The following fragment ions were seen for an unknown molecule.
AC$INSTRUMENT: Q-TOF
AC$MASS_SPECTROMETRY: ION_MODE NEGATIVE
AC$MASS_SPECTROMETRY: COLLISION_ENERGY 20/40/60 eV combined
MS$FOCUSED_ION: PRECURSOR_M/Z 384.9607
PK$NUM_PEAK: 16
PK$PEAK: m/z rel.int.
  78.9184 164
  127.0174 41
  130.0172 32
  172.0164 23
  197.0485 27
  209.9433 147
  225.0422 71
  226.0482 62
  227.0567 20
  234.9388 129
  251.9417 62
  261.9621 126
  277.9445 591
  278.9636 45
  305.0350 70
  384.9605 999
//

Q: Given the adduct [M-H]-, what is the neutral mass? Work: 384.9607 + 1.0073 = 385.9680 Da.
The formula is C12H11BrN4O4S (-1.2 ppm, RDBE 9).
Fragments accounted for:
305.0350 C12H9N4O4S-, loss of hydrogen bromide (BrH)
225.0422 C11H5N4O2-, loss of CH5BrO2S
209.9433 C7H3BrN2O-, loss of C5H7N2O3S
78.9184 Br-, loss of C12H10N4O4S; bromide
Fragment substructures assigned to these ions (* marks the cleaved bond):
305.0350 *c1cc(-c2nc(CCS(C)(=O)=O)no2)c2[nH]c(=O)[nH]c2c1
225.0422 *CCc1noc(-c2cc(*)cc3[nH]c(=O)[nH]c23)n1
209.9433 *c1cc(Br)cc2[nH]c(=O)[nH]c12
Match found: C12H11BrN4O4S / CS(=O)(=O)CCc1noc(-c2cc(Br)cc3[nH]c(=O)[nH]c23)n1
